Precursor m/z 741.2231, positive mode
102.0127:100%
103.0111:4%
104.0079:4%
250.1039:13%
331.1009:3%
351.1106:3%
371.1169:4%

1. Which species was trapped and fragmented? [2M+H]+
2. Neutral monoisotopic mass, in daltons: 370.1075
3. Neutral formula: C16H17F3N4OS
4. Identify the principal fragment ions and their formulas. 250.1039 C14H14F2NO+, 102.0127 C2H4N3S+
5. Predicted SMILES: FC(F)(F)c1cccc(C2(CNC(=O)Nc3nncs3)CCCC2)c1
6. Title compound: 1-(1,3,4-thiadiazol-2-yl)-3-({1-[3-(trifluoromethyl)phenyl]cyclopentyl}methyl)urea
7. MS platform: Bruker timsTOF Pro 2
8. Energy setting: 60 eV
9. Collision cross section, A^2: 252.2
